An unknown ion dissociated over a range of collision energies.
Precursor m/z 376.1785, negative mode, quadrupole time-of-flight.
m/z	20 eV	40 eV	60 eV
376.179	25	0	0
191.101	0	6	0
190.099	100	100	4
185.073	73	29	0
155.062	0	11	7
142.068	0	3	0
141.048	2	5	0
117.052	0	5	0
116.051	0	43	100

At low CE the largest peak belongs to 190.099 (C10H12N3O-); by high CE, 116.051 (C8H6N-) is largest.
1. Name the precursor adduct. [M-H]-
2. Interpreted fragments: 190.099 C10H12N3O-; 185.073 C11H9N2O-; 155.062 C10H7N2-; 116.051 C8H6N-
3. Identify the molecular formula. C21H23N5O2
4. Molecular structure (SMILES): O=C(c1cc2ccccc2[nH]1)N1CCOC(c2ccnc(N3CCCC3)n2)C1
